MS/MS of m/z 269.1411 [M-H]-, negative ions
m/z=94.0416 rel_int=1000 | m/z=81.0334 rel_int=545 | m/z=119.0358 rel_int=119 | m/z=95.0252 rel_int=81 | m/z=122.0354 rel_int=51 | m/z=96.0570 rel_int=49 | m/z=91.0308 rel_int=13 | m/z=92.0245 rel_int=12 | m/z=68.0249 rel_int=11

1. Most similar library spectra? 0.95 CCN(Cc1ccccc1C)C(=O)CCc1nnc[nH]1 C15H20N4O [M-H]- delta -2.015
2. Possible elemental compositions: C15H18N4O (+1.2 ppm), C12H19FN4O2 (-3.1 ppm), C14H22O5 (+6.1 ppm), C8H15FN10 (+6.9 ppm), C9H23ClN4O3 (+9.3 ppm); 17 CHNOPSFCl formulas within 10 ppm
3. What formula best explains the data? C15H18N4O
4. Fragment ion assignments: 119.0358 C5H3N4-, 94.0416 C4H4N3-, 81.0334 C5H5O-
5. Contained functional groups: amide; benzene ring
6. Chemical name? N-[cyclopropyl(phenyl)methyl]-3-(4H-1,2,4-triazol-3-yl)propanamide
7. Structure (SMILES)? O=C(CCc1nnc[nH]1)NC(c1ccccc1)C1CC1
8. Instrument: Bruker timsTOF Pro 2
9. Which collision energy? 60 eV
10. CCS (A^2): 165.6
